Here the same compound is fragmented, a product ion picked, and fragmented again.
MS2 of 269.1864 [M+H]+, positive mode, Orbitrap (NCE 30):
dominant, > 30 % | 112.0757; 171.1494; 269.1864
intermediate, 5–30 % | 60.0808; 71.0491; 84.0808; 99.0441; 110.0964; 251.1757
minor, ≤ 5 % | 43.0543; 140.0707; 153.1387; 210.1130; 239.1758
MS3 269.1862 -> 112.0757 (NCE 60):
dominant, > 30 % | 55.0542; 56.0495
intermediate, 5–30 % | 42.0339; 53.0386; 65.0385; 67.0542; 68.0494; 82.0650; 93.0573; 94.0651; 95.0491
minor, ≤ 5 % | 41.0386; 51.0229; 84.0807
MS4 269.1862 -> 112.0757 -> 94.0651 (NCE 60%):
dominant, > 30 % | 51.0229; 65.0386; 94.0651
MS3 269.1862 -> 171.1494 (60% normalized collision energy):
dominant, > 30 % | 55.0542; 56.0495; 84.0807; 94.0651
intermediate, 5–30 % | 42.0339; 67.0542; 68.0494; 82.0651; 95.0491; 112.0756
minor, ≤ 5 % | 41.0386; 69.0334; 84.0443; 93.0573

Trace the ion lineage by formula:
C14H25N2O3+ -(C8H15NO2)-> C6H10NO+ -(H2O)-> C6H8N+
C14H25N2O3+ -(C5H6O2)-> C9H19N2O+
Q: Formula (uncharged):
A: C14H24N2O3
Q: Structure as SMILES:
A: CCCNC(=O)C1CCN(C(=O)C2CCOC2)CC1
